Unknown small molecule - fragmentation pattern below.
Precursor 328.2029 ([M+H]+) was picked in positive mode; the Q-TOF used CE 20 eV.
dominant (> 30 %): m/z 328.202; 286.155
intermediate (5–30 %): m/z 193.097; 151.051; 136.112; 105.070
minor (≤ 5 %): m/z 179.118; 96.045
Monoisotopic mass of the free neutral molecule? 327.1947. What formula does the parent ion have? C19H26N3O2+. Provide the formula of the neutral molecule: C19H25N3O2. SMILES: Cc1ccccc1CN(C)C(=O)NCc1ccc(OCCC)nc1.
